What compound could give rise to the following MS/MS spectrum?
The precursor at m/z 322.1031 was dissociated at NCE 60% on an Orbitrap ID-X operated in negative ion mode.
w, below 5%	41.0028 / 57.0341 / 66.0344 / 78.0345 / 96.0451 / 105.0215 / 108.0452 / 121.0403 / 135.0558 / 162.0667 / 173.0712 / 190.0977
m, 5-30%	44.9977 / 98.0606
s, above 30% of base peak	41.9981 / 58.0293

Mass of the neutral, [M+HCOO]- basis: 322.1031 - 44.9982 = 277.1049 Da
formula_candidates=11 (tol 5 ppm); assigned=C13H15N3O4; error=-4.9 ppm; rdbe=8
Assigned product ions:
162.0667 C8H8N3O-, loss of C6H8O5
98.0606 C5H8NO-, loss of C9H8N2O5
58.0293 C2H4NO-, loss of C12H12N2O5
57.0341 C3H5O-, loss of C11H11N3O5
44.9977 CHO2-, loss of C13H15N3O4
41.9981 CNO-, loss of C13H16N2O5; cyanate
41.0028 C2HO-, loss of C12H15N3O5
This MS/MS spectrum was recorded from CC(=O)NC1CCN(C(=O)c2ccc(C(=O)O)nc2)C1, which has the formula C13H15N3O4.
